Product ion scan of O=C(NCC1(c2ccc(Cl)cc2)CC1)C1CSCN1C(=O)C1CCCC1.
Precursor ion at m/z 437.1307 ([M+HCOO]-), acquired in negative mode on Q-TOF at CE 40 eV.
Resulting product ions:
138.093 15
156.049 8
249.081 35
266.042 100
276.117 27
295.070 10
345.139 4
391.127 4
